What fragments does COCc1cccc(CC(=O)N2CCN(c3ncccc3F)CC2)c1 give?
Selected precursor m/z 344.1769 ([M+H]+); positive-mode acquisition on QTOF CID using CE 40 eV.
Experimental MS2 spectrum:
188.1077|0.03
182.1096|0.05 "C9H13FN3+"
180.0938|1.00 "C9H11FN3+"
179.0860|0.26
178.0784|0.05 "C9H9FN3+"
164.0641|0.09 "C8H7FN3+"
163.0675|0.14 "C9H8FN2+"
152.0635|0.10 "C7H7FN3+"
151.0678|0.09 "C8H8FN2+"
139.0676|0.34 "C7H8FN2+"
137.0520|0.17 "C7H6FN2+"
135.0813|0.03
132.0564|0.06
125.0517|0.09 "C6H6FN2+"
113.0518|0.27 "C5H6FN2+"
105.0709|0.42
103.0552|0.03
84.0691|0.05 "C4H8N2+"
83.0610|0.02 "C4H7N2+"
68.0506|0.02 "C4H6N+"
